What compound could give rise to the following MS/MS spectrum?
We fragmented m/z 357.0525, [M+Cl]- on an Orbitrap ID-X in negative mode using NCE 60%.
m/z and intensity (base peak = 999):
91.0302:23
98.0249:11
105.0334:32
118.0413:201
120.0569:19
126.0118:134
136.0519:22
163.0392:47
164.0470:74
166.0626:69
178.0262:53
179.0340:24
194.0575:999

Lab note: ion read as [M+Cl]-, so M = 357.0525 - 34.9694 = 322.0831 Da.
Accurate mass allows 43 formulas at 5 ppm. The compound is C14H15ClN4O3 (-0.5 ppm, 9 rings plus double bonds).
Explained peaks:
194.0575 C8H8N3O3-, loss of C6H7Cl2N
166.0626 C7H8N3O2-, loss of C7H7Cl2NO
164.0470 C7H6N3O2-, loss of C7H9Cl2NO
126.0118 C6H5ClN-, loss of C8H10ClN3O3
118.0413 C6H4N3-, loss of C8H11Cl2NO3
Fragment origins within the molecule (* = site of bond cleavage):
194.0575 *C(=O)Cn1c(N)nc(COC)cc1=O
166.0626 *Cn1c(N)nc(COC)cc1=O
164.0470 *Cc1cc(=O)n(CC(*)=O)c(N)n1
126.0118 *Nc1ccc(Cl)cc1
This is 2-[2-AMINO-4-(METHOXYMETHYL)-6-OXO-1,6-DIHYDROPYRIMIDIN-1-YL]-N-(4-CHLOROPHENYL)ACETAMIDE (C14H15ClN4O3): COCc1cc(=O)n(CC(=O)Nc2ccc(Cl)cc2)c(N)n1
